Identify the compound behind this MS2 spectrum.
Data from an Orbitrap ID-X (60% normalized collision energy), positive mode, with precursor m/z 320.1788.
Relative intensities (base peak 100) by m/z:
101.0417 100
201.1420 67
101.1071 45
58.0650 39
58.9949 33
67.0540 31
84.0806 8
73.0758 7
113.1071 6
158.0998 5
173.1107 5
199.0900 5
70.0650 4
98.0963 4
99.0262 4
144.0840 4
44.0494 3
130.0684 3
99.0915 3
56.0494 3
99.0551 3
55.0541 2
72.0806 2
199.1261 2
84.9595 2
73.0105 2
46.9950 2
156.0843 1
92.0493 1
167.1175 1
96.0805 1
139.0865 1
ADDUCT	[M+H]+
NEUTRAL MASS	319.1718
PRECURSOR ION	C17H26N3OS+
FRAGMENTS	201.1420 C10H21N2S+, 101.1071 C5H13N2+, 101.0417 C5H9S+, 58.9949 C2H3S+, 58.0650 C3H8N+
FORMULA	C17H25N3OS
RDBE	7
GROUPS	tertiary amine, urea, thioether, benzene ring
SMILES	O=C(Nc1ccccc1)N1CCCN(C2CCSCC2)CC1
